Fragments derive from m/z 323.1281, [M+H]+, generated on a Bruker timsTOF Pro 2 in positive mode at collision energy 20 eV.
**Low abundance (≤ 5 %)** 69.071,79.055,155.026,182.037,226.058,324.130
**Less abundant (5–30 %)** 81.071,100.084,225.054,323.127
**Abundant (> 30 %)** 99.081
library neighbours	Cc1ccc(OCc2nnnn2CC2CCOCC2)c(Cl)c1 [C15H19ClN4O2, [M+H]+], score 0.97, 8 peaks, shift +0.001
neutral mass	322.1197
formula	C15H19ClN4O2
fragments	225.054 C9H10ClN4O+; 99.081 C6H11O+; 81.071 C6H9+
groups	benzene ring, aryl chloride
smiles	Cc1ccc(Cl)cc1OCc1nnnn1CC1CCOCC1
